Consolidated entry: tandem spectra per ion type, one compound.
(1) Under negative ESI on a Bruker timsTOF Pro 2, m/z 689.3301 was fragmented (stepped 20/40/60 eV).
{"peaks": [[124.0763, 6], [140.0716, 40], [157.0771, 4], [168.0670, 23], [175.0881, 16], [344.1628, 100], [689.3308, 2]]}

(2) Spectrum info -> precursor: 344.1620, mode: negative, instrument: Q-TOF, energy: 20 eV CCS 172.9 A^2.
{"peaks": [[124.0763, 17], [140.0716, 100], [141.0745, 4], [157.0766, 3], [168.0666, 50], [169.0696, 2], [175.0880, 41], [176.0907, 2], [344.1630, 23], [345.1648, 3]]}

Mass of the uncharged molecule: 345.1687 from 689.3301 as [2M-H]-; 345.1693 from 344.1620 as [M-H]-.
- Predicted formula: C18H23N3O4
- What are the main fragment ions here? from the [2M-H]- precursor, 344.1628 C18H22N3O4-; 175.0881 C10H11N2O-; 168.0670 C8H10NO3-; 140.0716 C7H10NO2-; 124.0763 C7H10NO-
- Inferred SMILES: C1CCC(C(=O)O)CN1CC(=O)N1c2ccccc2NC(=O)C1(C)C
- Compound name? 1-[2-(2,2-dimethyl-3-oxo-1,2,3,4-tetrahydroquinoxalin-1-yl)-2-oxoethyl]piperidine-3-carboxylic acid
